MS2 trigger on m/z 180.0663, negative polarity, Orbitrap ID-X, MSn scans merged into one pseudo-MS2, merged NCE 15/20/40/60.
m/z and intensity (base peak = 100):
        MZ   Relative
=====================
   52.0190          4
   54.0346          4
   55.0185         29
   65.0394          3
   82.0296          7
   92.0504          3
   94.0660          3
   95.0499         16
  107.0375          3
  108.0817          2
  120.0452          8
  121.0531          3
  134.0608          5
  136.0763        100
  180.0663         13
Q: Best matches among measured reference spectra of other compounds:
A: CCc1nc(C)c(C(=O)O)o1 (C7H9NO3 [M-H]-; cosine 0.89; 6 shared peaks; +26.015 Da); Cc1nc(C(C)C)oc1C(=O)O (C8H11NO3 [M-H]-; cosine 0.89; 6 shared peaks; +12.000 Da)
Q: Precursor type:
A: [M-H]-
Q: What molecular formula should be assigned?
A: C9H11NO3
Q: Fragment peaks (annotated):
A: 136.0763 C8H10NO-; 120.0452 C7H6NO-; 82.0296 C4H4NO-
Q: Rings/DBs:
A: 5
Q: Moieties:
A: carboxylic acid
Q: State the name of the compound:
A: 2-(cyclopropylmethyl)-4-methyl-1,3-oxazole-5-carboxylic acid
Q: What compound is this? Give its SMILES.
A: Cc1nc(CC2CC2)oc1C(=O)O
